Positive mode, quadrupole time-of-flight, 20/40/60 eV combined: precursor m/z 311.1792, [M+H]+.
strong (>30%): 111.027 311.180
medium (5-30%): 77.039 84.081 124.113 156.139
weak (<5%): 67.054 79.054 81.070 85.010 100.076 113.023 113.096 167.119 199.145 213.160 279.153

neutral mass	310.1715
precursor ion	C16H27N2O2S+
fragments	156.139 C9H18NO+, 124.113 C8H14N+, 113.096 C7H13O+, 111.027 C6H7S+, 100.076 C5H10NO+, 84.081 C5H10N+, 81.070 C6H9+
diagnostic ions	84.081 = tetrahydropyridinium (piperidine type)
formula	C16H26N2O2S
rdbe	5
groups	amide, methoxy, tertiary amine, piperidine, thiophene
smiles	COC1CCN(CC(=O)NCc2sccc2C)CC1(C)C
